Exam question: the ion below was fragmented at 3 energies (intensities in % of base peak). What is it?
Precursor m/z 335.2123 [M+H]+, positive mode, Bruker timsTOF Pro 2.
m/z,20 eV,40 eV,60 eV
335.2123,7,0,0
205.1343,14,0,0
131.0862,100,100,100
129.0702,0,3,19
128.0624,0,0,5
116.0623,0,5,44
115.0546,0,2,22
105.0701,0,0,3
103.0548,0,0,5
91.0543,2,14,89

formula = C22H26N2O
smiles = C1C(CNCc2ccc3c(c2)CCC3)CC(=O)N1Cc1ccccc1
